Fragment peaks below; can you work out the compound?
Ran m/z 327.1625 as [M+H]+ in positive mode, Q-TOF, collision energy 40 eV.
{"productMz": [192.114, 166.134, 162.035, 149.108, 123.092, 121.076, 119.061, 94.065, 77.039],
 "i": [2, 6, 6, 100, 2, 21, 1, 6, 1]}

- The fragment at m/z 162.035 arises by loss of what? C9H15N3
- Formula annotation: C18H19FN4O
- Unsaturation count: 11
- Proposed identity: N-(1-ethyl-4,5,6,7-tetrahydro-1H-indazol-4-yl)-5-fluoro-1H-indole-2-carboxamide
- Structural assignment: c12c(cnn1CC)C(NC(=O)c1cc3cc(F)ccc3[nH]1)CCC2
